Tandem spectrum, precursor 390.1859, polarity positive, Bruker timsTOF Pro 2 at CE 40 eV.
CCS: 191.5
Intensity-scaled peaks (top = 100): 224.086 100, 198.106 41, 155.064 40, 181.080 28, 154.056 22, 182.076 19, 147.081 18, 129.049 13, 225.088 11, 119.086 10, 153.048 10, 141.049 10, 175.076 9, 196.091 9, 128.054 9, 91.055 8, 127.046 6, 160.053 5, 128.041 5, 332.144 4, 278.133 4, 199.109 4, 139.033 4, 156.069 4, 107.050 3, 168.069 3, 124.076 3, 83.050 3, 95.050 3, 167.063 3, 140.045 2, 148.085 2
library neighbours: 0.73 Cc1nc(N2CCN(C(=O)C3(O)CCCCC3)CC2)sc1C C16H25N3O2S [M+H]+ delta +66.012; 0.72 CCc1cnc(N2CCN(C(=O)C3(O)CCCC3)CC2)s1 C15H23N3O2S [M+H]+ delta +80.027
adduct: [M+H]+
formula: C20H27N3O3S
groups: amide, alcohol, benzene ring, piperazine, thiazole
smiles: n1cc(CC)sc1N1CCN(C(=O)C(Oc2ccccc2)C(C)(C)O)CC1
